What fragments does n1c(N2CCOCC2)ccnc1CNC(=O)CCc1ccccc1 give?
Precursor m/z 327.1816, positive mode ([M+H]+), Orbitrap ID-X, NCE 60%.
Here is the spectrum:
195.1237[999] C9H15N4O+
105.0695[323] C8H9+
86.0595[268] C4H8NO+
166.0972[172] C8H12N3O+
178.0971[158] C9H12N3O+
179.1051[110] C9H13N3O+
91.0540[97] C7H7+
